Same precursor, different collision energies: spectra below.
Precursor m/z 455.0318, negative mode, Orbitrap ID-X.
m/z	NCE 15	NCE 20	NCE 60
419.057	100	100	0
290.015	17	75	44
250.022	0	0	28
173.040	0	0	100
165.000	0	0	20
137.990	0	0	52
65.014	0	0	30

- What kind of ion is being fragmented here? [M+Cl]-
- Which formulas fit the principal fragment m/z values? 419.057 C19H14ClF2N4OS-
- Identify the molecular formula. C19H15ClF2N4OS
- Top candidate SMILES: c1(CNc2cc(SCC(=O)Nc3cc(F)ccc3F)ncn2)ccc(Cl)cc1
